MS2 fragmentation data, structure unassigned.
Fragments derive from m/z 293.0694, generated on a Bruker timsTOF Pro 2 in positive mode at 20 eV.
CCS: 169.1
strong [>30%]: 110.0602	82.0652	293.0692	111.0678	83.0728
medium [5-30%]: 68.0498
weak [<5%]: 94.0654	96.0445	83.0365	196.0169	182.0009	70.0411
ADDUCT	[M+H]+
FORMULA	C14H13ClN2O3
SMILES	COc1cc(C#N)cc(Cl)c1OCc1c(C)noc1C
